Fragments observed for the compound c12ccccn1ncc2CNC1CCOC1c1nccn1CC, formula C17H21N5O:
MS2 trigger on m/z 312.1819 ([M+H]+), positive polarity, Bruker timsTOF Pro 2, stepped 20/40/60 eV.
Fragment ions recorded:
tall [30-100%]: [131.0605]
medium [5-30%]: [104.0496 78.0344]
